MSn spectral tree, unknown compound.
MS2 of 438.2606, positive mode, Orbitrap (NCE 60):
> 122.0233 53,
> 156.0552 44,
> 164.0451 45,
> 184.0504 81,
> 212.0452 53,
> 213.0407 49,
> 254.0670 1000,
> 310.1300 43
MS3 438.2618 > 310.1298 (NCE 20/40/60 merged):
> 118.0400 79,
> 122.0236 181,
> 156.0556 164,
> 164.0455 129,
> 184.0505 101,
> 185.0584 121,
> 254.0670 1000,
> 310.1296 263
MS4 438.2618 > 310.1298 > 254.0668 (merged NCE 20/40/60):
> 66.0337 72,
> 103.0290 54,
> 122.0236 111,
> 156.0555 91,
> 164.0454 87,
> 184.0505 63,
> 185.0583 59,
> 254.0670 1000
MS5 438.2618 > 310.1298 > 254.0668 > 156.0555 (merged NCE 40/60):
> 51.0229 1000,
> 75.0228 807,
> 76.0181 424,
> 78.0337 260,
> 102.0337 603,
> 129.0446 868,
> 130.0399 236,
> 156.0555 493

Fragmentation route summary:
C23H32N7O2+ -(C7H16N2)-> C16H16N5O2+ -(C4H8)-> C12H8N5O2+ -(C3H2N2O2)-> C9H6N3+
Adduct:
[M+H]+
Candidate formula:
C23H31N7O2
Predicted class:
Pyridines and derivatives / Pyrazolylpyridines
Candidate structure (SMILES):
CCCN1CCN(C(=O)c2cnn(-c3cc(-c4nc(C(C)(C)C)no4)ccn3)c2C)CC1
